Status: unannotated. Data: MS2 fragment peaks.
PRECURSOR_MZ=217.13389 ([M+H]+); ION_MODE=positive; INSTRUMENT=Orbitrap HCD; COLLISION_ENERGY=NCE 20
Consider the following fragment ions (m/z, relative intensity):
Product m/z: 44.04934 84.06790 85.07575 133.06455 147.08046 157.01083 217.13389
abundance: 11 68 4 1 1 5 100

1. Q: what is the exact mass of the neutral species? 216.1263
2. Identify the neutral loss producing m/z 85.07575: C9H8O
3. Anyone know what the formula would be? C13H16N2O
4. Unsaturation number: 7
5. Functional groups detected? benzene ring
6. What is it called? cirazoline
7. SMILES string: c1ccc(C2CC2)c(OCC2=NCCN2)c1
